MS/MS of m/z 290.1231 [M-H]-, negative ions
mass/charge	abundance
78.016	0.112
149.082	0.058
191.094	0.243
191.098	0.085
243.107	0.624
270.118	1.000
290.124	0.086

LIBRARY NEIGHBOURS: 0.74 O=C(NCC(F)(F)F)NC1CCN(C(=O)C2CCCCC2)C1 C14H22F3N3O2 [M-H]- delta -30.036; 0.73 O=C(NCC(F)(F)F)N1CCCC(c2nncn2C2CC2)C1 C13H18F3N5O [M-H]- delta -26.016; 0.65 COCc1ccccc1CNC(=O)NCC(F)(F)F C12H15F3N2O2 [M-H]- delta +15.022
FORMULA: C11H16F3N5O
FRAGMENTS: 270.118 C11H14F2N5O-, 243.107 C10H13F2N4O-, 191.094 C9H11N4O-, 78.016 C2H2F2N-
SMILES: Cn1c(CNC(=O)NCC(F)(F)F)nnc1C1CCC1
INSTRUMENT: Bruker timsTOF Pro 2
COLLISION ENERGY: 20 eV
CCS: 167.1
